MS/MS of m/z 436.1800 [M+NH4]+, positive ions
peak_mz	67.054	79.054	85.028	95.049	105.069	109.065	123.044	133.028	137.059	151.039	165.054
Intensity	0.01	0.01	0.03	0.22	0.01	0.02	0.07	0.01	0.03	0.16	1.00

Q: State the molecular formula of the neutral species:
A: C18H26O11
Q: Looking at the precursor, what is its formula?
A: C18H30NO11+
Q: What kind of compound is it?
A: Lipids and lipid-like molecules > Prenol lipids > Terpene glycosides
Q: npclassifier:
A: Terpenoids / Monoterpenoids / Secoiridoid monoterpenoids
Q: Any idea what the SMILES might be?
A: CC=C1C(OC2OC(CO)C(O)C(O)C2O)OC=C(C(=O)OC)C1CC(=O)OC
Q: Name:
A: oleoside dimethyl ester
Q: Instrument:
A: Orbitrap ID-X
Q: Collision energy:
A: NCE 60%
